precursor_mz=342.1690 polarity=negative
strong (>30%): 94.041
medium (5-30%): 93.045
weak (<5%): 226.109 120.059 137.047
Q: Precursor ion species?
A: [M-H]-
Q: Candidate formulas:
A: C13H30FN3O2S2 (-0.2 ppm), C11H24F3N7S (-0.9 ppm), C16H21N7O2 (+1.8 ppm); 42 CHNOPSFCl formulas within 10 ppm
Q: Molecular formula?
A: C16H21N7O2
Q: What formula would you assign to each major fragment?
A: 226.109 C12H12N5-, 94.041 C4H4N3-, 93.045 C5H5N2-
Q: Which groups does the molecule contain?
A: amide; lactam; pyrazole
Q: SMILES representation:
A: Cc1nn(C)c(C)c1C1C(Nc2cncc(C(N)=O)n2)CC(=O)N1C
Q: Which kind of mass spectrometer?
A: Bruker timsTOF Pro 2
Q: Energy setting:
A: 60 eV
Q: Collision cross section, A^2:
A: 177.7
